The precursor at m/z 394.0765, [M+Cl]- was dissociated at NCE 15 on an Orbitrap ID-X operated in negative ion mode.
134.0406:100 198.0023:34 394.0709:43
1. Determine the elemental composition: C15H22ClN3O3S
2. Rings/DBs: 6
3. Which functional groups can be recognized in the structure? sulfone; tertiary amine; urea; benzene ring; piperazine; aryl chloride
4. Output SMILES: C1CN(CC)CCN1C(=O)NCCS(=O)(=O)c1ccc(Cl)cc1
